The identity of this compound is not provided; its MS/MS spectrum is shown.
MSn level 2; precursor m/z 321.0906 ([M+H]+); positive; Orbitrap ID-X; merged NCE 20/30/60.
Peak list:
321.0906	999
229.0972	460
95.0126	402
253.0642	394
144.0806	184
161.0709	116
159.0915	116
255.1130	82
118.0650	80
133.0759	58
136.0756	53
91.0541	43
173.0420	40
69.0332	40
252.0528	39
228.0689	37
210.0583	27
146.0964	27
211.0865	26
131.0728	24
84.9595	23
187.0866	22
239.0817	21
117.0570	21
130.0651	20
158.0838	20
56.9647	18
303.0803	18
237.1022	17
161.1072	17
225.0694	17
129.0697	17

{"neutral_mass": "320.0831", "precursor_ion": "C15H17N2O4S+", "fragments": "253.0642 C11H13N2O3S+, 229.0972 C13H13N2O2+, 161.0709 C9H9N2O+, 144.0806 C10H10N+, 95.0126 C5H3O2+", "formula": "C15H16N2O4S", "rdbe": "9", "groups": "amide; aniline nitrogen; sulfonamide; benzene ring; furan", "smiles": "S1(=O)(=O)CCCN1c1ccc(C)c(NC(=O)c2ccco2)c1"}
